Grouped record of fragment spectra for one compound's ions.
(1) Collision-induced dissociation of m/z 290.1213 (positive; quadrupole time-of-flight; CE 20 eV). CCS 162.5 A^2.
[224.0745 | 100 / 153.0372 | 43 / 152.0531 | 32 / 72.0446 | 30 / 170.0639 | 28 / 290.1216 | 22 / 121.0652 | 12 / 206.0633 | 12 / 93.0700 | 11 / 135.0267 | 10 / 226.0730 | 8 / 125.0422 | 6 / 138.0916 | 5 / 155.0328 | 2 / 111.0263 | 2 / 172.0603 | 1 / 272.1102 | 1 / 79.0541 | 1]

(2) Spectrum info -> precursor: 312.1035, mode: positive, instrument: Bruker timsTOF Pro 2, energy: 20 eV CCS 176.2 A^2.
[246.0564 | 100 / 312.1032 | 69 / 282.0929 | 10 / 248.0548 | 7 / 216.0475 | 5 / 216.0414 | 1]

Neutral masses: 289.1140 from 290.1213 as [M+H]+; 289.1143 from 312.1035 as [M+Na]+.
Molecular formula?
C16H19NO2S
Determine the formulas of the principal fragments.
from the [M+H]+ precursor, 224.0745 C11H14NO2S+; 170.0639 C8H12NOS+; 153.0372 C8H9OS+; 152.0531 C8H10NS+; 72.0446 C3H6NO+
Candidate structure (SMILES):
c12ccsc1CCOC2CNC(=O)C1CC2C=CC1C2
